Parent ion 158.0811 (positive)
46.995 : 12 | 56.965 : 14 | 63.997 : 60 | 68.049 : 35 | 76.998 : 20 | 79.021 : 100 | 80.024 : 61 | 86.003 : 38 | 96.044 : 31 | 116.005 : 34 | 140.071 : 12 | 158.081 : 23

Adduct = [M+H]+
Neutral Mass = 157.0739
Formula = C7H11NO3
Fragments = 140.071 C7H10NO2+; 96.044 C5H6NO+; 68.049 C4H6N+
Smiles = O=C(O)CC1CCC(=O)NC1
Instrument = Orbitrap ID-X, MSn scans merged into one pseudo-MS2
Collision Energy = merged NCE 20/30/40/60
